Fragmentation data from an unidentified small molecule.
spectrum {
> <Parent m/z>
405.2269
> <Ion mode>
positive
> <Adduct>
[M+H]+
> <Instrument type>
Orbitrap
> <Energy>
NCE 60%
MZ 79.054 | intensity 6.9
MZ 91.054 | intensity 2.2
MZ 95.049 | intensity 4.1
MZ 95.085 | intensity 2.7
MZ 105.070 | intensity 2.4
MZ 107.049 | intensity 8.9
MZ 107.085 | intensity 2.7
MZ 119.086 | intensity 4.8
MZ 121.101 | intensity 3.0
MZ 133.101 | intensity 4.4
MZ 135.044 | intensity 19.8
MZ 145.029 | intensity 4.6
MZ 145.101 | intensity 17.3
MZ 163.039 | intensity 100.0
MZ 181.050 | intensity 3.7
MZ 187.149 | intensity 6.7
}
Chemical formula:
C23H32O6
SMILES:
CC1CCC2C(C)(C)C(O)C(O)CC2(C)C12Cc1c(O)cc(CO)c(C=O)c1O2
